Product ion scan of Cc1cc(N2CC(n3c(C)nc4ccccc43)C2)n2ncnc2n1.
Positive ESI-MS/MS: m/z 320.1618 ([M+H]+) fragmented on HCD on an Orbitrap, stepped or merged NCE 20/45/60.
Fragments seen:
|Product m/z|Height|ion|
|-----|-----|-----|
|67.0289|3||
|92.0494|4||
|108.0555|7||
|109.0507|10||
|119.0602|6|C7H7N2+|
|120.0555|3||
|131.0603|2|C8H7N2+|
|134.0712|5||
|145.0759|4|C9H9N2+|
|159.0915|46|C10H11N2+|
|160.0616|4|C7H6N5+|
|161.0820|4|C8H9N4+|
|162.0773|5|C7H8N5+|
|187.0853|3|C9H9N5+|
|188.0930|24|C9H10N5+|
|320.1614|100|C17H18N7+|
